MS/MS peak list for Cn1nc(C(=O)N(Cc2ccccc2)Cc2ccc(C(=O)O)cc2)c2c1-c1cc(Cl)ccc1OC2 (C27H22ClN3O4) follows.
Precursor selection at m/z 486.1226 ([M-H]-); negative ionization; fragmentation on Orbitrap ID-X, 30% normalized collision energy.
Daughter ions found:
dominant (over 30%): 352.084
intermediate (5 to 30%): 219.032 [C11H8ClN2O-],486.120 [C27H21ClN3O4-]
